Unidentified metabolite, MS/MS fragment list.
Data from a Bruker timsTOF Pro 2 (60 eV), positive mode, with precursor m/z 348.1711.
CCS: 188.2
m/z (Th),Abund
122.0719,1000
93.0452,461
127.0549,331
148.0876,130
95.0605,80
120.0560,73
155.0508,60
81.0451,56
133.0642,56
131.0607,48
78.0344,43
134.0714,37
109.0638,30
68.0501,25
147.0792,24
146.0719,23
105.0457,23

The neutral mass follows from [M+H]+ as 348.1711 - 1.0073 = 347.1638 Da.
50 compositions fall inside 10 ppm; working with C21H21N3O2 (+1.3 ppm; RDBE 13).
Major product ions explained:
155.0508 C11H7O+, loss of C10H15N3O
148.0876 C8H10N3+, loss of C13H12O2
131.0607 C8H7N2+, loss of C13H15NO2
127.0549 C10H7+, loss of C11H15N3O2
122.0719 C6H8N3+, loss of C15H14O2
120.0560 C6H6N3+, loss of C15H16O2
95.0605 C5H7N2+, loss of C16H15NO2
93.0452 C5H5N2+, loss of C16H17NO2
78.0344 C5H4N+, loss of C16H18N2O2
Best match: N-[2-(4-hydroxypiperidin-1-yl)pyridin-3-yl]naphthalene-2-carboxamide (C21H21N3O2), SMILES O=C(Nc1cccnc1N1CCC(O)CC1)c1ccc2ccccc2c1
